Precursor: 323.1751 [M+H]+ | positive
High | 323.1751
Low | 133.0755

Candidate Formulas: C20H22N2O2 (-0.9 ppm), C12H26N4O4S (+1.1 ppm), C15H22F4N2O (+3.1 ppm); 14 CHNOPSFCl formulas within 5 ppm
Formula: C20H22N2O2
Smiles: C1CCc2ccc(OCC(O)Cn3c(C)nc4ccccc43)cc21
Instrument: Orbitrap ID-X
Collision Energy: NCE 20%
